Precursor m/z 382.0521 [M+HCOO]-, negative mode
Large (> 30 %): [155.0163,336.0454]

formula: C16H16ClNO3S
fragments: 336.0454 C16H15ClNO3S-
neutral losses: CH2O2 (formic acid from the adduct) to 336.0454
smiles: C(CC(=O)Nc1ccc(Cl)cc1)S(=O)(=O)c1ccc(C)cc1
name: N-(4-chlorophenyl)-3-[(4-methylphenyl)sulfonyl]propanamide
instrument: Orbitrap ID-X
collision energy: 20% (normalized)
